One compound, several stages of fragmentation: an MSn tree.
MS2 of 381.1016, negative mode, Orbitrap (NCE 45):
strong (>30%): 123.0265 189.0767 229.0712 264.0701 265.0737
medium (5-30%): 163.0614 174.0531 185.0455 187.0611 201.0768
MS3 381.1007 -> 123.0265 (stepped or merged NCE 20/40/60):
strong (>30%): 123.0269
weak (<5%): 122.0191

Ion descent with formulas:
C19H17N4O3S- -(C12H10N4O3)-> C7H7S-
adduct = [M-H]-
formula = C19H18N4O3S
smiles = CSc1ccccc1C(=O)Nc1nn(C)c2c1C(c1ccco1)CC(=O)N2
